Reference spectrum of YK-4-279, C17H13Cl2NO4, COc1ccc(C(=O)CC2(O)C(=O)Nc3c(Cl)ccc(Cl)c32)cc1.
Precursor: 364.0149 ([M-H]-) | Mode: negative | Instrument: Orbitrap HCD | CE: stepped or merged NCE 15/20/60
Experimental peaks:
> 30 %: 213.9464 | 5–30 %: 185.9516, 364.0143 | ≤ 5 %: 228.0309
